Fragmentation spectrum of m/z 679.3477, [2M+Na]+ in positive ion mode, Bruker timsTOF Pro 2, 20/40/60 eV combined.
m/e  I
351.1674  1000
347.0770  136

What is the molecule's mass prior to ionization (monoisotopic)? 328.1787
Which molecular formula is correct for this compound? C19H24N2O3
Determine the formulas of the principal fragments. 351.1674 C19H24N2NaO3+
Which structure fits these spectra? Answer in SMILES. CC(=O)N1CC(O)CC1C(=O)N1Cc2ccccc2C2(CCC2)C1
